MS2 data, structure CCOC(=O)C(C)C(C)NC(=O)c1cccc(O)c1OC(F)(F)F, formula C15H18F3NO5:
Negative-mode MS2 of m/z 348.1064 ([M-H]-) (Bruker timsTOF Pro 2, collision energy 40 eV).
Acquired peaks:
peak_mz I
84.9898 100.0
90.0338 17.1
91.0182 28.3
134.0248 9.3
146.0245 3.3
151.0273 5.3
157.0090 3.1
160.0406 18.8
177.0160 3.4
206.0817 18.5
220.0223 3.2
264.0877 7.1
CCS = 195.9
